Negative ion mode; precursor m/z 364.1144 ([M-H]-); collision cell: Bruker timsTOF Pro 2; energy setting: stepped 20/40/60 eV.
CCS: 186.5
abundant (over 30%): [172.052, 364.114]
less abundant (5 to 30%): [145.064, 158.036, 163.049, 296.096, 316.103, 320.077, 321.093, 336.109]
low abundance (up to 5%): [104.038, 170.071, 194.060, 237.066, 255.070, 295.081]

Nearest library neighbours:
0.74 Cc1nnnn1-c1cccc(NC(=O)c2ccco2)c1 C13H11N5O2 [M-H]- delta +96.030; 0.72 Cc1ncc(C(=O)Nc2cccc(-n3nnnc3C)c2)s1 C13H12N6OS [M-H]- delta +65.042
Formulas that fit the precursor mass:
C15H14F3N7O (+1.3 ppm), C10H20F4N5O3P (-6.3 ppm), C11H25FNO9P (-9.4 ppm), C22H20ClNO2 (+9.4 ppm), C21H20NO3P (+9.8 ppm); 103 CHNOPSFCl formulas within 10 ppm
So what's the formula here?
C15H14F3N7O
Resolved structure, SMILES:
Cc1nn(CC(F)(F)F)cc1C(=O)Nc1cccc(-n2nnnc2C)c1
